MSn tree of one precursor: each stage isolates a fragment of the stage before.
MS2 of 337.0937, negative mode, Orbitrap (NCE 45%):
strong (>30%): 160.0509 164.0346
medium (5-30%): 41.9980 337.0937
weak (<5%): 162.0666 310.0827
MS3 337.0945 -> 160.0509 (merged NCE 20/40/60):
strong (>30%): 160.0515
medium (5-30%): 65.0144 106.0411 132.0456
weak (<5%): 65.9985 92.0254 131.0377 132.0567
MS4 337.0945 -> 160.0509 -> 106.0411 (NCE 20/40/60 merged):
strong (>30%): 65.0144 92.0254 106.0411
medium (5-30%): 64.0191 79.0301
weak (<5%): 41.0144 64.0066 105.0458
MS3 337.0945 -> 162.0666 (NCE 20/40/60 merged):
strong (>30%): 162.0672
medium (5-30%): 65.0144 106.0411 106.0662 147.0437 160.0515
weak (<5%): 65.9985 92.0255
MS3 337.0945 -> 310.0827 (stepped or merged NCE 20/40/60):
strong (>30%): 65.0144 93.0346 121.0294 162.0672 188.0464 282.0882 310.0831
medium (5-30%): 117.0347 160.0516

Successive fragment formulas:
C17H13N4O4- -(C9H7NO3)-> C8H6N3O- -(C3H2O)-> C5H4N3-
C17H13N4O4- -(C9H5NO3)-> C8H8N3O-
C17H13N4O4- -(CHN)-> C16H12N3O4-
adduct: [M-H]-
formula: C17H14N4O4
name: 7-(1,3-benzodioxol-5-ylcarbonyl)-5,6,7,8-tetrahydropyrazolo[1,5-a]pyrido[4,3-d]pyrimidin-9(1H)-one
smiles: O=C(c1ccc2c(c1)OCO2)N1CCc2nc3cc[nH]n3c(=O)c2C1
